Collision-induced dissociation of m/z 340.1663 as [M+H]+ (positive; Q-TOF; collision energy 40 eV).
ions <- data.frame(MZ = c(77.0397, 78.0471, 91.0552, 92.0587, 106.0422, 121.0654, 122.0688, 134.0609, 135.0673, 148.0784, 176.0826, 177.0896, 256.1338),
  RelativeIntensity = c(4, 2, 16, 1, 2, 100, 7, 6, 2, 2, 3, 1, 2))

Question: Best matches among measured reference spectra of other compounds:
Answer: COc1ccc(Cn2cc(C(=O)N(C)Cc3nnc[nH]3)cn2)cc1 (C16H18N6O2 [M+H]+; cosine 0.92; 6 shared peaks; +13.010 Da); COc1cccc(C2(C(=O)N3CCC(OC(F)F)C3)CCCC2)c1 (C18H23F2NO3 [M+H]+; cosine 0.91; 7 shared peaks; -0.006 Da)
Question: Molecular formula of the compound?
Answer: C19H21N3O3
Question: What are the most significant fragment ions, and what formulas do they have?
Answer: 134.0609 C8H8NO+, 121.0654 C8H9O+, 91.0552 C7H7+, 77.0397 C6H5+
Question: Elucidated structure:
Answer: COc1cccc(COc2cccc(NCc3noc(C)n3)c2C)c1
Question: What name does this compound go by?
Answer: 3-[(3-methoxyphenyl)methoxy]-2-methyl-N-[(5-methyl-1,2,4-oxadiazol-3-yl)methyl]aniline
